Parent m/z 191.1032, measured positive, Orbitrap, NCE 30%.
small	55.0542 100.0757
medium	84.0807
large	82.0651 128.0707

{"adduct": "[M+H]+", "neutral_mass": "190.0954", "candidate_formulas": "C7H14N2O4 (+3.0 ppm), C8H10N6 (-4.1 ppm)", "formula": "C7H14N2O4", "class": "Carboxylic acids and derivatives", "smiles": "NC(CCCC(N)C(=O)O)C(=O)O", "name": "2,6-Diaminopimelic acid"}
